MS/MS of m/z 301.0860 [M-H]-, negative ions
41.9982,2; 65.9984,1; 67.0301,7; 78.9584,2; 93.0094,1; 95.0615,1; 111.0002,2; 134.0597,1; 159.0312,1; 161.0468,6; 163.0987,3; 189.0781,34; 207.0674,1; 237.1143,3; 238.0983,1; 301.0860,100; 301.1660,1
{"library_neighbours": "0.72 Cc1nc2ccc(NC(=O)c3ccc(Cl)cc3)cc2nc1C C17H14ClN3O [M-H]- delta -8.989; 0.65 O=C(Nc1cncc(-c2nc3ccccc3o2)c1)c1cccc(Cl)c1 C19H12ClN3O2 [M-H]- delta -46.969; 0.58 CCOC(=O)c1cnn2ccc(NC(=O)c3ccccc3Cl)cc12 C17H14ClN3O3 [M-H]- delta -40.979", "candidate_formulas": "C15H15ClN4O (-0.5 ppm), C7H19ClN6O3S (+1.6 ppm), C18H13F3O (+4.7 ppm); 29 CHNOPSFCl formulas within 5 ppm", "formula": "C15H15ClN4O", "fragments": "189.0781 C9H9N4O-; 163.0987 C8H11N4-; 161.0468 C7H5N4O-", "smiles": "O=C(Nc1cnc(N2CCCC2)nc1)c1cccc(Cl)c1", "name": "3-CHLORO-N-[2-(PYRROLIDIN-1-YL)PYRIMIDIN-5-YL]BENZAMIDE", "instrument": "Orbitrap ID-X, MSn scans merged into one pseudo-MS2", "collision_energy": "NCE 20/40/45/60 merged"}
